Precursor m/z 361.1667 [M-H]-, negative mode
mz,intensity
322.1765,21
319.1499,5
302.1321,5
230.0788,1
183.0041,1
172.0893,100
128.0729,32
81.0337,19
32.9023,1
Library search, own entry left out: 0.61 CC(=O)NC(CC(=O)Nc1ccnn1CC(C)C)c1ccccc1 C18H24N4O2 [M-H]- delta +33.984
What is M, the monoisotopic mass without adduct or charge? 362.1743
Which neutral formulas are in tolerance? C21H22N4O2 (-0.8 ppm), C14H27F4N2O2P (-1.8 ppm), C15H27ClF4N2O (-2.3 ppm), C11H28FN4O6P (+2.6 ppm), C9H28ClN8O3P (+8.1 ppm); 61 CHNOPSFCl formulas within 10 ppm
Assigned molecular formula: C21H22N4O2
SMILES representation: CC(=O)NC(CC(=O)Nc1ccnn1Cc1ccccc1)c1ccccc1
MS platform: Bruker timsTOF Pro 2
Collision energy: 40 eV
CCS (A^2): 198.6
